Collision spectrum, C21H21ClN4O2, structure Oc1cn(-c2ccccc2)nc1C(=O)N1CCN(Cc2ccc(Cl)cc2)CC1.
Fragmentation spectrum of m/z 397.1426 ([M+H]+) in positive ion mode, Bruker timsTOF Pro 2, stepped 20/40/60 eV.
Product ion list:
Mz 125.0162 Int 1.00, Mz 397.1438 Int 0.68, Mz 187.0511 Int 0.25, Mz 211.1007 Int 0.09, Mz 271.1201 Int 0.09, Mz 113.0720 Int 0.06, Mz 89.0398 Int 0.04, Mz 354.1016 Int 0.03, Mz 104.0506 Int 0.03, Mz 230.0931 Int 0.03, Mz 285.0795 Int 0.03, Mz 99.0005 Int 0.03
